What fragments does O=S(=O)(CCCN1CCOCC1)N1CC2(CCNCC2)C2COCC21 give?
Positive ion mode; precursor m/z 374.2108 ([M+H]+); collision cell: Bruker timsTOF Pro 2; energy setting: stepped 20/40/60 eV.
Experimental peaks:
x:100.0763, intensity:44, ann:C5H10NO+ / x:126.0918, intensity:7, ann:C7H12NO+ / x:128.1069, intensity:2, ann:C7H14NO+ / x:183.1501, intensity:2, ann:C10H19N2O+ / x:192.0696, intensity:100, ann:C7H14NO3S+ / x:374.2117, intensity:47, ann:C17H32N3O4S+
